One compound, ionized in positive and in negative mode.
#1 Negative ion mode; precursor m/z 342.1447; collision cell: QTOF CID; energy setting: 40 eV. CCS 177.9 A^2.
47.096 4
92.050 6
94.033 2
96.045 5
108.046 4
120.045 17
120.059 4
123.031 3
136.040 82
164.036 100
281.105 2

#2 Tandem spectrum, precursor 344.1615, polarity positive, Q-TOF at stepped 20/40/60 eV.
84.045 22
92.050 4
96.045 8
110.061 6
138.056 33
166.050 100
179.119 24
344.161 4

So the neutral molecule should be 343.1520 from 342.1447 as [M-H]-, 343.1542 from 344.1615 as [M+H]+.
{"formula": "C18H21N3O4", "fragments": "from the [M+H]+ precursor, 179.119 C10H15N2O+; 166.050 C8H8NO3+; 138.056 C7H8NO2+; 96.045 C5H6NO+; 84.045 C4H6NO+", "smiles": "Cc1cc(O)cc(=O)n1CC(=O)N(C)C1CCOC1c1cccnc1"}
